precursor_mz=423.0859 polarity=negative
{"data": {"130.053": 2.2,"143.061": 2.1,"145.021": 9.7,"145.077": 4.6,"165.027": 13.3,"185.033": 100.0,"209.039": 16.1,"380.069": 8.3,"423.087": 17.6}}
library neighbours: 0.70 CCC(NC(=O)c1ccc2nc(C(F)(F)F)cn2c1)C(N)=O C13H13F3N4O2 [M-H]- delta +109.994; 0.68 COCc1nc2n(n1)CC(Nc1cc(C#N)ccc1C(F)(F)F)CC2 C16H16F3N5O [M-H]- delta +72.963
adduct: [M-H]-
candidate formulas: C17H15F3N6O2S (+0.6 ppm), C15H20F3N4O3PS (-3.3 ppm), C14H19F2N4O7P (-6.5 ppm); 276 CHNOPSFCl formulas within 10 ppm
formula: C17H15F3N6O2S
smiles: NS(=O)(=O)c1ccc2c(c1)CCN2Cc1nnnn1-c1ccc(C(F)(F)F)cc1
instrument: Bruker timsTOF Pro 2
collision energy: 20/40/60 eV combined
ccs: 184.2
